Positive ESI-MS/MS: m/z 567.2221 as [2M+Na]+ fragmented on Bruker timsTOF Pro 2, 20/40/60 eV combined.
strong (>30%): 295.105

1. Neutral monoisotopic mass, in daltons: 272.1161
2. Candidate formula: C15H16N2O3
3. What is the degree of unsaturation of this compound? 9
